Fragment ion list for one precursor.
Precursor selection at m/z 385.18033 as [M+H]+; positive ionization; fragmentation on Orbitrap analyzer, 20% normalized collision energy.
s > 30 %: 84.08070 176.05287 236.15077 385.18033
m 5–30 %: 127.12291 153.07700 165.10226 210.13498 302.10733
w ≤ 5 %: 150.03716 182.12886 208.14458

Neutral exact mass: 384.1732. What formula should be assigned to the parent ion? C19H25N6OS+. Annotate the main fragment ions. 236.15077 C11H18N5O+, 176.05287 C10H10NS+, 84.08070 C5H10N+. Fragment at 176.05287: C10H10NS+. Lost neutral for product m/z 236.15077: C8H7NS. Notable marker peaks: 84.08070 = tetrahydropyridinium (piperidine type). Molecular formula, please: C19H24N6OS. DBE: 11. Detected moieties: amide, secondary amine, benzene ring, piperidine, thiazole. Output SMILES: Cc1c(C(=O)NC(C)Cc2nc3ccccc3s2)nnn1C1CCNCC1.
